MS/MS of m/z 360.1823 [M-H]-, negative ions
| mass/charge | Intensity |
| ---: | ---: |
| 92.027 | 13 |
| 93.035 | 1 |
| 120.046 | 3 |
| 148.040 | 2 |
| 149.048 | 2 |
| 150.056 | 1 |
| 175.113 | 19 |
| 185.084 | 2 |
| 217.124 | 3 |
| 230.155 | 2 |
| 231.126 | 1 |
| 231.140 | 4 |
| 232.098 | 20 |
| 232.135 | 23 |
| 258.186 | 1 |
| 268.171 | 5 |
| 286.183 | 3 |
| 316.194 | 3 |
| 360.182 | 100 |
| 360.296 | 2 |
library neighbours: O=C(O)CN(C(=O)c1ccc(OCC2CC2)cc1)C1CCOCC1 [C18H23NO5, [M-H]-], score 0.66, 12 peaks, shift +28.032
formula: C20H27NO5
fragments: 316.194 C19H26NO3-; 268.171 C18H22NO-; 232.135 C14H18NO2-; 232.098 C13H14NO3-; 217.124 C14H17O2-; 175.113 C12H15O-; 92.027 C6H4O-
smiles: C1CCCCC1Oc1cccc(C(=O)N(CC(=O)O)C2CCOCC2)c1
instrument: Bruker timsTOF Pro 2
collision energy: stepped 20/40/60 eV
ccs: 190.2
